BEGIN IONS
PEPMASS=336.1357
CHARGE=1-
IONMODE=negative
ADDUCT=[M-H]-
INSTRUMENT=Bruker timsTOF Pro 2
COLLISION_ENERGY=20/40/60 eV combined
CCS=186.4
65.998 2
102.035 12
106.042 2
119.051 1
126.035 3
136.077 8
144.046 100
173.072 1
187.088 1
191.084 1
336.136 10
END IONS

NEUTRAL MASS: 337.1426
CANDIDATE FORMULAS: C13H24ClF4NO2 (-0.6 ppm), C19H19N3O3 (+1.0 ppm), C7H19F4N9S (+2.8 ppm), C15H23F3NO2P (+3.3 ppm); 50 CHNOPSFCl formulas within 10 ppm
FORMULA: C19H19N3O3
FRAGMENTS: 144.046 C9H6NO-, 136.077 C8H10NO-, 126.035 C9H4N-
SMILES: O=C(NCCc1ccc(O)cc1)NCc1cc(-c2ccccc2)on1
NAME: 1-[2-(4-hydroxyphenyl)ethyl]-3-[(5-phenyl-1,2-oxazol-3-yl)methyl]urea
